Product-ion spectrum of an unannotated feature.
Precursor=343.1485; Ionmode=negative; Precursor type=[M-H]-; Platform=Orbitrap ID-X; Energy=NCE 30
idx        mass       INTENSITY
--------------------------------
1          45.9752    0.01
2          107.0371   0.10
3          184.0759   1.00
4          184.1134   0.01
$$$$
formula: C19H24N2O2S
smiles: CC(C)OCCCNC(=S)Nc1ccc(Oc2ccccc2)cc1
